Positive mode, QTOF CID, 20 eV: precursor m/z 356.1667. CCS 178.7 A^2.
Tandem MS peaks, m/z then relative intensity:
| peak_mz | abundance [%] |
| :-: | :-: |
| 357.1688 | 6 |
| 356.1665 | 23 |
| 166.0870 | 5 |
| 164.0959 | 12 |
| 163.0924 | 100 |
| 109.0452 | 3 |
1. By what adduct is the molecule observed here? [M+H]+
2. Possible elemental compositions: C13H29N3O4S2 (-1.5 ppm), C21H22FNO3 (+3.0 ppm), C16H31ClFNS2 (+6.7 ppm), C16H20F3N5O (-7.2 ppm), C11H26FN7OS2 (-8.5 ppm); 53 CHNOPSFCl formulas within 10 ppm
3. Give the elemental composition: C21H22FNO3
4. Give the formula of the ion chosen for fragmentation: C21H23FNO3+
5. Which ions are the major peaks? 163.0924 C11H12F+
6. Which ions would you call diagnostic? 109.0452 = fluorobenzyl
7. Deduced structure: O=C(NCC1COc2ccccc2O1)C1(c2cccc(F)c2)CCCC1
